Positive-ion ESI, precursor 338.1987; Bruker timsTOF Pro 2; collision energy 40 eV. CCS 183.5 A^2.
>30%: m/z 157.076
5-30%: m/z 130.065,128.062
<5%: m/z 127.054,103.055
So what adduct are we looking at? [M+H]+. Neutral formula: C19H23N5O. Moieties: tertiary amine; benzene ring; morpholine; pyrazole. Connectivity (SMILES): Cc1cnn(CC2CN(Cc3ccc(-n4cccn4)cc3)CCO2)c1.
